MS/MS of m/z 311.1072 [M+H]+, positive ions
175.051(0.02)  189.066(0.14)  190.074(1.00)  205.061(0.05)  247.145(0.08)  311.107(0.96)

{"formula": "C14H18N2O4S", "precursor_ion": "C14H19N2O4S+", "smiles": "CCCCS(=O)(=O)Cc1nc2ccc(OC)cc2c(=O)[nH]1", "instrument": "Bruker timsTOF Pro 2", "collision_energy": "20 eV"}
